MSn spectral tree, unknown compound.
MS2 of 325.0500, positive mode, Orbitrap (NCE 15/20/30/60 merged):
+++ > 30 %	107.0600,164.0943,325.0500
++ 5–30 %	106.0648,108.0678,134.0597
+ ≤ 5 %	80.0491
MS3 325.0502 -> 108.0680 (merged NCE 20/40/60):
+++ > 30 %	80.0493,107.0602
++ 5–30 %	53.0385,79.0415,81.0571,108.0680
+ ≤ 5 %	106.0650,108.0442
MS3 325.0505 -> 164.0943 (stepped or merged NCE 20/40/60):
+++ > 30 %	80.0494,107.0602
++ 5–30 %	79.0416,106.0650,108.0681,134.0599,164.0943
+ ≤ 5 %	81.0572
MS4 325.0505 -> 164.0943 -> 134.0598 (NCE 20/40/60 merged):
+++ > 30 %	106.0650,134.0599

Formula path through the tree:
C15H15Cl2N2O2+ -(C9H7Cl2O2)-> C6H8N2+
C15H15Cl2N2O2+ -(C6H3Cl2O)-> C9H12N2O+ -(CH4N)-> C8H8NO+
- Precursor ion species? [M+H]+
- Candidate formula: C15H14Cl2N2O2
- What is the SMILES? O=C(NCc1ccncc1)C(C)Oc1ccc(Cl)cc1Cl
